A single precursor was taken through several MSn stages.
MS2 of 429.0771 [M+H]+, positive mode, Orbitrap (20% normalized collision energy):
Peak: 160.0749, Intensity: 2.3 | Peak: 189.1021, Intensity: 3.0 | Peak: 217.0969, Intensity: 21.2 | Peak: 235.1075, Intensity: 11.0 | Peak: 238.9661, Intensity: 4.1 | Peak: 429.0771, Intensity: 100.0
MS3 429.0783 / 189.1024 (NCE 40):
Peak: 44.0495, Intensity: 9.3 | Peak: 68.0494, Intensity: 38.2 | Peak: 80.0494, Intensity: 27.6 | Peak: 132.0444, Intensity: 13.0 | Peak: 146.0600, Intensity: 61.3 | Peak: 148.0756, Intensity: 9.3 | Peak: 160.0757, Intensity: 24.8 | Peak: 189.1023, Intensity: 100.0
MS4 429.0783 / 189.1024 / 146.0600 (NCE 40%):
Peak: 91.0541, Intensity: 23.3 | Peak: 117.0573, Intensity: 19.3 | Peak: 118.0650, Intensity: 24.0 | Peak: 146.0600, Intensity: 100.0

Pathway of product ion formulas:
C22H19Cl2N2O3+, minus C11H6Cl2O2 gives C11H13N2O+, minus C2H5N gives C9H8NO+
State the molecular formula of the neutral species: C22H18Cl2N2O3. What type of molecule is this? Alkaloids and derivatives > Lupin alkaloids > Cytisine and derivatives. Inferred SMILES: O=C(c1ccc(-c2c(Cl)cccc2Cl)o1)N1CC2CC(C1)c1cccc(=O)n1C2.
